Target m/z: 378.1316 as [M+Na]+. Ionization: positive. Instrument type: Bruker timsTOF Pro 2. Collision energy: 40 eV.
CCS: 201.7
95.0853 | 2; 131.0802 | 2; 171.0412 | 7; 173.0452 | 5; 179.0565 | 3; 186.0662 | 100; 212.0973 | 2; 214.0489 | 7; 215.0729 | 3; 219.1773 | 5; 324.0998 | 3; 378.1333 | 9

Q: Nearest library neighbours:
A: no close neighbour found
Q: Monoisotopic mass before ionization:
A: 355.1420
Q: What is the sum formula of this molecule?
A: C20H21NO5
Q: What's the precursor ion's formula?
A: C20H21NNaO5+
Q: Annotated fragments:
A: 215.0729 C16H9N+, 186.0662 C10H11NaO2+, 171.0412 C9H8NaO2+
Q: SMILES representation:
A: CC=Cc1ccc(OCC(=O)Nc2ccc3c(c2)OCCO3)c(OC)c1
